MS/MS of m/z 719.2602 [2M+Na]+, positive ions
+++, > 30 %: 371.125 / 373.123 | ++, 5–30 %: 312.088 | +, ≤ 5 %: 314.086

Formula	C17H21ClN4O2
Instrument	Bruker timsTOF Pro 2
Collision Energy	stepped 20/40/60 eV
Ccs	245.0
